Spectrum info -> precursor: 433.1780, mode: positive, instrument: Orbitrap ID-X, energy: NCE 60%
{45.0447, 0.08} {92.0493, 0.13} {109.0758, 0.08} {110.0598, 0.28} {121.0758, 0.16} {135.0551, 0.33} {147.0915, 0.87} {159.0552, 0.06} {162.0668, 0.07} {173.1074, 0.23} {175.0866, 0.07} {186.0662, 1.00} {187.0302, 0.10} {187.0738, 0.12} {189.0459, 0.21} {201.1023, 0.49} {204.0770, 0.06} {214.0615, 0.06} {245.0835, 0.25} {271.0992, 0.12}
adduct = [M+H]+
candidate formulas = C23H21FN6O2 (-0.6 ppm), C17H29ClN6O3S (-0.7 ppm), C21H30ClFO6 (-1.8 ppm), C14H27ClF6N4O2 (-4.5 ppm); 94 CHNOPSFCl formulas within 5 ppm
formula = C23H21FN6O2
fragments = 201.1023 C12H13N2O+, 186.0662 C10H8N3O+, 147.0915 C9H11N2+
name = 1-[3-(4-fluorophenyl)-[1,2]oxazolo[5,4-d]pyrimidin-4-yl]-N-(6-methylpyridin-2-yl)piperidine-3-carboxamide
smiles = Cc1cccc(NC(=O)C2CCCN(c3ncnc4onc(-c5ccc(F)cc5)c34)C2)n1
